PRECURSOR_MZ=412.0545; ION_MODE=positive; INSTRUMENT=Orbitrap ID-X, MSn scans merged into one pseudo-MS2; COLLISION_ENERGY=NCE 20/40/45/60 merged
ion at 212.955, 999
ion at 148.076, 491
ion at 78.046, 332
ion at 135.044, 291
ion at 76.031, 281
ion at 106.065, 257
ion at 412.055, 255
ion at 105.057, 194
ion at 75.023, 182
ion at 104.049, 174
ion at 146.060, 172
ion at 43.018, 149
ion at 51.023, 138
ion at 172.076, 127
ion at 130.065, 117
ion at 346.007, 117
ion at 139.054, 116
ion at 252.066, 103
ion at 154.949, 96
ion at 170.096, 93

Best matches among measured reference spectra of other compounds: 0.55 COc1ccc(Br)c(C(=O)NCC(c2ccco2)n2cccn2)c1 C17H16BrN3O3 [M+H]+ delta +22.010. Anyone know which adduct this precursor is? [M+H]+. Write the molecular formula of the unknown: C21H18BrNO3. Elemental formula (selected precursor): C21H19BrNO3+. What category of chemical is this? Hydroquinolines. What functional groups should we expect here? ketone; aniline nitrogen; benzene ring; aryl bromide. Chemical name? GPR30 Agonist, G-1. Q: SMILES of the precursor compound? CC(=O)c1ccc2c(c1)C1C=CCC1C(c1cc3c(cc1Br)OCO3)N2.
